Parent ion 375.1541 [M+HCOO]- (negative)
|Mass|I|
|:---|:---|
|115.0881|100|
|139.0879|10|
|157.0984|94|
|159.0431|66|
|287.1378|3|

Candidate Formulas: C11H27N2O7P (+0.9 ppm), C8H24Cl2N10 (-1.1 ppm), C16H21F3N2O2 (+1.2 ppm), C13H22N4O6 (+5.9 ppm), C9H24FN6O4P (-6.6 ppm); 46 CHNOPSFCl formulas within 10 ppm
Formula: C16H21F3N2O2
Precursor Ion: C17H22F3N2O4-
Fragments: 159.0431 C8H6F3-; 157.0984 C7H13N2O2-; 115.0881 C5H11N2O-
Groups: amide, benzene ring, trifluoromethyl
Name: 2-acetamido-3-methyl-N-{2-[4-(trifluoromethyl)phenyl]ethyl}butanamide
Smiles: CC(=O)NC(C(=O)NCCc1ccc(C(F)(F)F)cc1)C(C)C
Instrument: Bruker timsTOF Pro 2
Collision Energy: 40 eV
Ccs: 184.8
